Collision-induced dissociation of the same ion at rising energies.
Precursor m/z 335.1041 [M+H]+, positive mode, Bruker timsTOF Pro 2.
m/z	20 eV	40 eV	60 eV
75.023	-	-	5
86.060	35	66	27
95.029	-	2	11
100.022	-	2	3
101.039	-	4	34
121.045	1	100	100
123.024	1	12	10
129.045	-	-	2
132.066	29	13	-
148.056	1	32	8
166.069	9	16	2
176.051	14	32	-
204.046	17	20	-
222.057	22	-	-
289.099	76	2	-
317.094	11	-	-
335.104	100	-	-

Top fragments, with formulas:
317.094 C16H14FN2O4+, 289.099 C15H14FN2O3+, 204.046 C11H7FNO2+, 176.051 C10H7FNO+, 148.056 C9H7FN+, 132.066 C5H10NO3+, 95.029 C6H4F+, 86.060 C4H8NO+
Formula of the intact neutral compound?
C16H15FN2O5
Identify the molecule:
4-{2-[2-(4-fluorophenyl)-1,3-oxazol-4-yl]acetyl}morpholine-3-carboxylic acid
2D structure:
O=C(O)C1COCCN1C(=O)Cc1coc(-c2ccc(F)cc2)n1
